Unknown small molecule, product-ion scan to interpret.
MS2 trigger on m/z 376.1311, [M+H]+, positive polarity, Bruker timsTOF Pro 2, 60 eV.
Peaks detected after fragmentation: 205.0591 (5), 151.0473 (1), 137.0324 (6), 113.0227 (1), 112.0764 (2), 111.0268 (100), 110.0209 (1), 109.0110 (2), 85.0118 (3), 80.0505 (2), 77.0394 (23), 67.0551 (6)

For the [M+H]+ case the neutral comes to 376.1311 - 1.0073 = 375.1238 Da.
Candidates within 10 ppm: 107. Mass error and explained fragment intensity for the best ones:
C11H18FN9O3S +0.2 ppm, 100%
C13H21F4N3O3S -0.4 ppm, 100%
C16H20F3N3O2S +2.6 ppm, 100%
C14H17N9O2S +3.3 ppm, 100%
Both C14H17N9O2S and C16H20F3N3O2S rationalize the MS/MS pattern to the same extent, and the correct formula is C16H20F3N3O2S (+2.6 ppm, RDBE 7).
What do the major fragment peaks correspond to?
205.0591 C8H8F3N2O+, loss of C8H13NOS
137.0324 C4H4F3N2+, loss of C12H17NO2S
111.0268 C6H7S+, loss of C10H14F3N3O2
67.0551 C5H7+, loss of C11H14F3N3O2S
The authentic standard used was 4-methoxy-1-[2-(thiophen-2-yl)ethyl]-4-[3-(2,2,2-trifluoroethyl)-1,2,4-oxadiazol-5-yl]piperidine, C16H20F3N3O2S, SMILES COC1(c2nc(CC(F)(F)F)no2)CCN(CCc2cccs2)CC1.
